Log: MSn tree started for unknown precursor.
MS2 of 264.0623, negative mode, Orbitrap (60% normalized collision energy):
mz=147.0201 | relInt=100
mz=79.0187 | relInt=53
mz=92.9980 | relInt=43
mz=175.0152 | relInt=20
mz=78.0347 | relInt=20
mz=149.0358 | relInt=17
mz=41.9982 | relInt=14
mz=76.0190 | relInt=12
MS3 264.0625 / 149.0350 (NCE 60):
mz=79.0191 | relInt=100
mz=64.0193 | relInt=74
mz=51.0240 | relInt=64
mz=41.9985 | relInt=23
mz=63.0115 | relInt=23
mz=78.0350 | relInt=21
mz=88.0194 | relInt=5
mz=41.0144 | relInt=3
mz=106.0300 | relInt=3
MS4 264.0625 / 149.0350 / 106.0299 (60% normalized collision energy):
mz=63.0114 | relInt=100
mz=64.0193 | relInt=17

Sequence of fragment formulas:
C11H10N3O5-, minus C4H5NO3 gives C7H5N2O2-, minus CHNO gives C6H4NO-
{"adduct": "[M-H]-", "formula": "C11H11N3O5", "smiles": "Cc1oc2nc[nH]c(=O)c2c1C(=O)NC(C)C(=O)O"}
